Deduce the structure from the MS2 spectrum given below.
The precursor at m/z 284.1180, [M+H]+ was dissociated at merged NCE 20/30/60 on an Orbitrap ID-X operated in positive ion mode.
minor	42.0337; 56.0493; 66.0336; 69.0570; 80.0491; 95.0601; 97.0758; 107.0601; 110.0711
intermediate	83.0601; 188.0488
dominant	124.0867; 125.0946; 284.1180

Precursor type [M+H]+; M(neutral) = 284.1180 - 1.0073 = 283.1107 Da.
Accurate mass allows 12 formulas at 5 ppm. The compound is C11H17N5O2S (+1.5 ppm, 6 rings plus double bonds).
Candidate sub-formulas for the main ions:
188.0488 C6H10N3O2S+, loss of C5H8N2
125.0946 C6H11N3+, loss of C5H7N2O2S
124.0867 C6H10N3+, loss of C5H8N2O2S
97.0758 C5H9N2+, loss of C6H9N3O2S
83.0601 C4H7N2+, loss of C7H11N3O2S
Candidate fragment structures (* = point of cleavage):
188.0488 *S(=O)(=O)Nc1c(C)c(C)nn1C
125.0946 *Nc1c(C)c(C)nn1C
124.0867 *Nc1c(C)c(C)nn1C
97.0758 *c1cnn(CC)c1
Spectrum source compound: CCn1cc(S(=O)(=O)Nc2c(C)c(C)nn2C)cn1, C11H17N5O2S.
